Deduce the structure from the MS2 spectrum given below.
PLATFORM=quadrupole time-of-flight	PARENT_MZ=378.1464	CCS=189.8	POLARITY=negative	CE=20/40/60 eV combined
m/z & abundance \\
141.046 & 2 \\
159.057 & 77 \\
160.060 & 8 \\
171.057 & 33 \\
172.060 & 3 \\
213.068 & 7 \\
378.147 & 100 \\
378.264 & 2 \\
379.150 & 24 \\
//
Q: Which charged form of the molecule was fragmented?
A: [M-H]-
Q: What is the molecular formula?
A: C21H21N3O4
Q: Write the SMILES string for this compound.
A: O=C(CCCc1nc2ccccc2c(=O)[nH]1)NCCc1ccc2c(c1)OCO2
Q: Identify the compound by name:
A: N-[2-(1,3-dioxaindan-5-yl)ethyl]-4-(4-oxo-3,4-dihydroquinazolin-2-yl)butanamide
